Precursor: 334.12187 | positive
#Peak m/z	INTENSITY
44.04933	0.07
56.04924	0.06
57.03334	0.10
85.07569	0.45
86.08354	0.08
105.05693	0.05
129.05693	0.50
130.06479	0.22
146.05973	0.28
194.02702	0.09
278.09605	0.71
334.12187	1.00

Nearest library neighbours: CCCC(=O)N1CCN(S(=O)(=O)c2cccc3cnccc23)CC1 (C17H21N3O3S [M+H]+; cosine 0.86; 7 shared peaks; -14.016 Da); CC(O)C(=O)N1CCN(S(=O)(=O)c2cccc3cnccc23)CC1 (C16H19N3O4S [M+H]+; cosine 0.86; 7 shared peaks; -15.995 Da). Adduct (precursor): [M+H]+. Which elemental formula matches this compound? C16H19N3O3S. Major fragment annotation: 278.09605 C13H16N3O2S+; 130.06479 C9H8N+; 129.05693 C9H7N+; 85.07569 C4H9N2+; 57.03334 C3H5O+. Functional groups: amide; sulfonamide; benzene ring; pyridine; piperazine. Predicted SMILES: c1(S(=O)(=O)N2CCN(C(=O)CC)CC2)cccc2cnccc12. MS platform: Orbitrap ID-X. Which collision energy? stepped or merged NCE 15/20/60.
